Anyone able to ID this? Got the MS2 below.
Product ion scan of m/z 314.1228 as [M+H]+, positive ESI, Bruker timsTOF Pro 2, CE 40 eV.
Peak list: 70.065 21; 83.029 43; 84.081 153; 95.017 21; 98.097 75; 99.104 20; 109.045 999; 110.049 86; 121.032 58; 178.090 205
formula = C15H20FNO3S
smiles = CC(CS(C)(=O)=O)N(C(=O)Cc1cccc(F)c1)C1CC1
